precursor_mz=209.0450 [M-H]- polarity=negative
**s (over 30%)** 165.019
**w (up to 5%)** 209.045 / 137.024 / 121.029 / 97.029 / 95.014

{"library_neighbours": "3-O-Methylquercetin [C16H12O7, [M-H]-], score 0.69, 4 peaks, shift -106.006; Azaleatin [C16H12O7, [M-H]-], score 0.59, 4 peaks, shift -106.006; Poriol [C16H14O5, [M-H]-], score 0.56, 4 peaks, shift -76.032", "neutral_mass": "210.0528", "candidate_formulas": "C5H11ClN4O3 (+1.5 ppm), C8H12F2O2S (-1.6 ppm), C10H10O5 (-2.6 ppm); 5 CHNOPSFCl formulas within 5 ppm", "formula": "C10H10O5", "smiles": "CC1OC(=O)c2c(O)cc(O)cc2C1O", "instrument": "Orbitrap ID-X", "collision_energy": "NCE 30"}
